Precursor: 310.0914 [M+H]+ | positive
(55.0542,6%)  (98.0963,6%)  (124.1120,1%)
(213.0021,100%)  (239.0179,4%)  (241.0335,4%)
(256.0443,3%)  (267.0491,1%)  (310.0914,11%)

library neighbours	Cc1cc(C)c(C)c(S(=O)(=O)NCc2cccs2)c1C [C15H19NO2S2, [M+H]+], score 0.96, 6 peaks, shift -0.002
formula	C14H20BrN3
fragments	241.0335 C10H14BrN2+; 239.0179 C10H12BrN2+; 213.0021 C8H10BrN2+; 98.0963 C6H12N+; 55.0542 C4H7+
rdbe	6
name	1-(5-Bromo-6-methylpyridin-2-yl)-4-(cyclopropylmethyl)piperazine
smiles	N1(c2ccc(Br)c(C)n2)CCN(CC2CC2)CC1
instrument	Orbitrap ID-X
collision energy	NCE 30%
